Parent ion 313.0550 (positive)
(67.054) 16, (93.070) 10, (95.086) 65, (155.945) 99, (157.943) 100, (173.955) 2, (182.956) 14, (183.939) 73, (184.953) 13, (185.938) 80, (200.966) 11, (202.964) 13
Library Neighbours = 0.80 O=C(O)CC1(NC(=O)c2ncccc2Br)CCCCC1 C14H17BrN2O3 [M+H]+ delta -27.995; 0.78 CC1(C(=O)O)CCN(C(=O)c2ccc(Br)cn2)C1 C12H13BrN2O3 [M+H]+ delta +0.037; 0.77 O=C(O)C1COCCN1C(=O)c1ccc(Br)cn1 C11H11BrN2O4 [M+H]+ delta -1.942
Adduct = [M+H]+
Formula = C13H17BrN2O2
Smiles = O=C(NC1CCCC1CCO)c1ncccc1Br
Instrument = Bruker timsTOF Pro 2
Collision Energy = 40 eV
Ccs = 159.9
